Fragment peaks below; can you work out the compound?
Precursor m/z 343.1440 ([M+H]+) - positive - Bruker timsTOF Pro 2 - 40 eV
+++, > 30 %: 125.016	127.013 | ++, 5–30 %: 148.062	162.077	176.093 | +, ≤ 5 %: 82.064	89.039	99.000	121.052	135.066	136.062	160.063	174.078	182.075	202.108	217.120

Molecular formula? C17H19ClN6
In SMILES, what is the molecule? Clc1ccc(CN2CCCN(c3nccn4cnnc34)CC2)cc1
